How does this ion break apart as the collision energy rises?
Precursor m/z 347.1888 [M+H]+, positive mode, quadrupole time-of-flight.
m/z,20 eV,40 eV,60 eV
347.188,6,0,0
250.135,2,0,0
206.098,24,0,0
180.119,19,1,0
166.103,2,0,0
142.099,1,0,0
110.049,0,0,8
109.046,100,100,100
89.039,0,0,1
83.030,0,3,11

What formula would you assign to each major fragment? 206.098 C12H13FNO+; 180.119 C11H15FN+; 109.046 C7H6F+. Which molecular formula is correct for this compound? C18H23FN4O2. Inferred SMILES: CCC(NC(=O)N(Cc1ccccc1F)C1CCC1)c1noc(C)n1.
